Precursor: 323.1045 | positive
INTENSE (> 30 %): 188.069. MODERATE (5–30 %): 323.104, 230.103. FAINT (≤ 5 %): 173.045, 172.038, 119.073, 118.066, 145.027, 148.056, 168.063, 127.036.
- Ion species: [M+H]+
- Molecular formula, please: C13H17F3N2O2S
- What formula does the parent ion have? C13H18F3N2O2S+
- Major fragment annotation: 188.069 C9H9F3N+
- Functional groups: aniline nitrogen, sulfonamide, benzene ring, piperazine, trifluoromethyl
- Can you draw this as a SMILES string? CCS(=O)(=O)N1CCN(c2cccc(C(F)(F)F)c2)CC1
- Proper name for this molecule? 1-(ethanesulfonyl)-4-[3-(trifluoromethyl)phenyl]piperazine
- MS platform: Bruker timsTOF Pro 2
- Energy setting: stepped 20/40/60 eV
- Collision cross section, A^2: 167.2
